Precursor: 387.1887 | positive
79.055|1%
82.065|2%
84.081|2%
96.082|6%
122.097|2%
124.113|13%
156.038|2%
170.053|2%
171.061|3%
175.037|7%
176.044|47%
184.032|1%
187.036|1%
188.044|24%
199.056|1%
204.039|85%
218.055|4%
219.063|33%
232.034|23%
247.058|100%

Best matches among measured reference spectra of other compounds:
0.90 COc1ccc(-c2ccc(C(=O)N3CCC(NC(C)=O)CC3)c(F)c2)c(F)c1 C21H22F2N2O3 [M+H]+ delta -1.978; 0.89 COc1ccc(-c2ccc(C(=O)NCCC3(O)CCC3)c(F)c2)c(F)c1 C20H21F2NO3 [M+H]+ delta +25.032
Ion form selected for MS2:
[M+H]+
Exact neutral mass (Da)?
386.1806
Formulas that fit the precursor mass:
C15H31ClN2O7 (-1.4 ppm), C22H24F2N2O2 (+2.2 ppm), C16H26N4O7 (+3.3 ppm), C17H24F6N2O (+5.5 ppm), C20H32FO2PS (-7.9 ppm); 86 CHNOPSFCl formulas within 10 ppm
What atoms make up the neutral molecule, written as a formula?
C22H24F2N2O2
2D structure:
C1CC1N1CCC(NC(=O)c2ccc(-c3ccc(OC)cc3F)cc2F)CC1
Instrument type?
Bruker timsTOF Pro 2
Which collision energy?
60 eV
Collision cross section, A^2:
198.8
